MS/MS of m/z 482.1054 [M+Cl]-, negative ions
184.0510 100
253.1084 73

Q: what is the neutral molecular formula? C23H21N5O3S. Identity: Amuvatinib. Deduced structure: S=C(NCc1ccc2c(c1)OCO2)N1CCN(c2ncnc3c2oc2ccccc23)CC1. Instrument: Orbitrap ID-X. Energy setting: NCE 60.
